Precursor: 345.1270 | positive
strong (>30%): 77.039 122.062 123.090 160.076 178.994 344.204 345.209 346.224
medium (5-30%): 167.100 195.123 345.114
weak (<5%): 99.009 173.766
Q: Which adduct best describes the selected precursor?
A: [M+H]+
Q: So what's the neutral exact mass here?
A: 344.1195
Q: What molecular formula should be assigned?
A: C18H20N2O3S
Q: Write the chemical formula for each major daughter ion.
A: 160.076 C10H10NO+; 77.039 C6H5+
Q: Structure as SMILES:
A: Cc1ccccc1CS(=O)(=O)NCCN1C(=O)Cc2ccccc21
Q: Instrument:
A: Bruker timsTOF Pro 2
Q: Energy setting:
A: stepped 20/40/60 eV
Q: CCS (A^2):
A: 187.6
